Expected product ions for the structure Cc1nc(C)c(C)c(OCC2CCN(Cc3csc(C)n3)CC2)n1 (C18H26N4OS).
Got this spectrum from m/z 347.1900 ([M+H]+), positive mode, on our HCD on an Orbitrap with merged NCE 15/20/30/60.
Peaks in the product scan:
70.995;16 112.021;58 130.032;11 205.145;2 209.111;100 347.190;4
